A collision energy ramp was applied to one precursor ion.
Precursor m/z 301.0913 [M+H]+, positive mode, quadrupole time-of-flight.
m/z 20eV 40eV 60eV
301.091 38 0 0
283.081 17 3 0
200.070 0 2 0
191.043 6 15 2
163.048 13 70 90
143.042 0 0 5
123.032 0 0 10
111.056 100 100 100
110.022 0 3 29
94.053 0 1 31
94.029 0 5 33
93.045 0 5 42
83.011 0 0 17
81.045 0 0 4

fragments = 283.081 C12H10F3N4O+; 191.043 C7H6F3N2O+; 163.048 C6H6F3N2+; 94.053 C5H6N2+; 83.011 C2H2F3+
formula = C12H11F3N4O2
smiles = O=C(Cc1ccn(CC(F)(F)F)n1)Nc1ncccc1O
